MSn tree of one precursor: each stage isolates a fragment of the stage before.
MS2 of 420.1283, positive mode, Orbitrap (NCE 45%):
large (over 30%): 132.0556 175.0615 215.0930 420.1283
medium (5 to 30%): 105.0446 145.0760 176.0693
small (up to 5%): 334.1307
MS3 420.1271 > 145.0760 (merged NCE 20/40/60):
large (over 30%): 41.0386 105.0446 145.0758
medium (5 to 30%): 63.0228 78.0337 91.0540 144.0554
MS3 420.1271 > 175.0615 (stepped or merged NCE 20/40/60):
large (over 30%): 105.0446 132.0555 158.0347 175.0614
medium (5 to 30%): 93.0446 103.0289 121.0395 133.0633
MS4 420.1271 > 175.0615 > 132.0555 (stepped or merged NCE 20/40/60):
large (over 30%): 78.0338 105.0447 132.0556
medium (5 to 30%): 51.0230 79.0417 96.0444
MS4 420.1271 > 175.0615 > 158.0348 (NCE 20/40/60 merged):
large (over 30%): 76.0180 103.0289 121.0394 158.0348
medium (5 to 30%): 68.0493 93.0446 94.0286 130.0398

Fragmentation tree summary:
C19H17F3N5O3+ -(C11H10F3NO2)-> C8H7N4O+ -(CHNO)-> C7H6N3+
C19H17F3N5O3+ -(C11H10F3NO2)-> C8H7N4O+ -(H3N)-> C8H4N3O+
Adduct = [M+H]+
Formula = C19H16F3N5O3
Smiles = O=C(Cn1nc(-c2cccnc2)n(C2CC2)c1=O)Nc1ccc(OC(F)(F)F)cc1
